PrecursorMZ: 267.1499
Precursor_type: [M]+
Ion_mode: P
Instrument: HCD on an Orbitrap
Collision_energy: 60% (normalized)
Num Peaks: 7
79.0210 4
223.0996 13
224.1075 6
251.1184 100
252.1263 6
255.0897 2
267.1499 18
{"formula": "C17H19N2O+", "name": "3,6-bis(dimethylamino)xanthylium", "smiles": "CN(C)c1ccc2cc3ccc(=[N+](C)C)cc-3oc2c1"}
